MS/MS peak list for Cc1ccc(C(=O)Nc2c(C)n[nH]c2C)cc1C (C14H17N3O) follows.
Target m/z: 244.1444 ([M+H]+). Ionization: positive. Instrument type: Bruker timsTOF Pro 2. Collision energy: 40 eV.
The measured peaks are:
30-100%: m/z 105.0705	133.0653
5-30%: m/z 77.0392	79.0548	103.0547
0-5%: m/z 95.0611	107.0859	110.0716
CCS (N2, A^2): 168.4
